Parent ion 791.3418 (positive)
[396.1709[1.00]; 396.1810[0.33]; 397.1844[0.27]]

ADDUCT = [2M+H]+
FORMULA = C19H23F2N3O4
PRECURSOR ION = C38H47F4N6O8+
INSTRUMENT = Bruker timsTOF Pro 2
COLLISION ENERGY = 20 eV
